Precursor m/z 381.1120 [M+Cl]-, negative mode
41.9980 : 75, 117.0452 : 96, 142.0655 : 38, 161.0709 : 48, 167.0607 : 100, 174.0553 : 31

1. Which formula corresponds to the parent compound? C20H18N4O2
2. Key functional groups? amide, benzene ring, pyridine
3. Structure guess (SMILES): CC(=O)Nc1ccc(C=NNC(=O)c2cc3ccccc3nc2C)cc1
4. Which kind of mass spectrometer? Orbitrap ID-X
5. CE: 60% (normalized)
